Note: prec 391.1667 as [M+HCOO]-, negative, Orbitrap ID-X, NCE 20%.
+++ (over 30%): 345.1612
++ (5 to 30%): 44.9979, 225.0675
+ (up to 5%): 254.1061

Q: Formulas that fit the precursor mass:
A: C22H22N2O2 (+1.1 ppm), C19H26ClF3 (+2.8 ppm), C20H27O3P (-3.7 ppm); 28 CHNOPSFCl formulas within 5 ppm
Q: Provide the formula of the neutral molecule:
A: C22H22N2O2
Q: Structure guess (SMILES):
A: CCOc1ccc(C(Cc2ccccc2)NC(=O)c2ccncc2)cc1
Q: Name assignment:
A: N-[1-(4-ethoxyphenyl)-2-phenylethyl]isonicotinamide
